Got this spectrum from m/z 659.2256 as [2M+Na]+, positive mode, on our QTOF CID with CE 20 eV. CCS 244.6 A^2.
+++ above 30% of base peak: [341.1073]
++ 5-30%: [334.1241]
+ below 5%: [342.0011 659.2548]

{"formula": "C14H17F3N2O3"}
